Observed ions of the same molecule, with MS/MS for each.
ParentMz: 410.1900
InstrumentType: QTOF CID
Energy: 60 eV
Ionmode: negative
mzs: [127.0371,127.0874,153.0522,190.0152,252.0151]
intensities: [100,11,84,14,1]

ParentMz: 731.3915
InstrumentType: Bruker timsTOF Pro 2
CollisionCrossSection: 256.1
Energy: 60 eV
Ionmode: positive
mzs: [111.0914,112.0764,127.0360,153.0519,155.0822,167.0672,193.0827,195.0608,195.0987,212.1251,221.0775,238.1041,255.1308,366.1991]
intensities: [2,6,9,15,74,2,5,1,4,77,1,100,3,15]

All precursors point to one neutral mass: 365.1918 from 410.1900 as [M+HCOO]-, 365.1921 from 731.3915 as [2M+H]+.
formula: C19H25F2N3O2
fragments: from the [2M+H]+ precursor, 366.1991 C19H26F2N3O2+; 238.1041 C13H14F2NO+; 212.1251 C12H16F2N+; 193.0827 C12H11F2+; 112.0764 C6H10NO+
name: 4-[(3,5-difluorophenyl)methyl]-N-[(2-methyl-5-oxopyrrolidin-2-yl)methyl]piperidine-1-carboxamide
smiles: CC1(CNC(=O)N2CCC(Cc3cc(F)cc(F)c3)CC2)CCC(=O)N1
